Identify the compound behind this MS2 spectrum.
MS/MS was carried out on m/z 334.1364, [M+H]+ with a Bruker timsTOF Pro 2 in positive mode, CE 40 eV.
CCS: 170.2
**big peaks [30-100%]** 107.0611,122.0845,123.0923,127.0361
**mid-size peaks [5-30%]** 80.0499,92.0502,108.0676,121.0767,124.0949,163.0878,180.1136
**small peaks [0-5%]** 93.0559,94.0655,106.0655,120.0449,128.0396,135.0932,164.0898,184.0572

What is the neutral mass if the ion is [M+H]+? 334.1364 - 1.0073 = 333.1291 Da.
53 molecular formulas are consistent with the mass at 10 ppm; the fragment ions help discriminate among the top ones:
C17H17F2N3O2 +0.7 ppm, 100%
C10H17F2N9S -1.3 ppm, 100%
C14H18F3N3O3 -2.7 ppm, 100%
C12H18ClF2N7 +3.3 ppm, 100%
C17H17F2N3O2 and C10H17F2N9S explain the fragments about equally well. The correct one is C17H17F2N3O2 (+0.7 ppm, RDBE 10).
Subformula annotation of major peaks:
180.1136 C9H14N3O+, loss of C8H4F2O
127.0361 C7H5F2+, loss of C10H13N3O2
94.0655 C6H8N+, loss of C11H10F2N2O2
80.0499 C5H6N+, loss of C12H12F2N2O2
The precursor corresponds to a C17H17F2N3O2 species with structure CN(Cc1ccncc1)C(=O)CNC(=O)Cc1c(F)cccc1F.
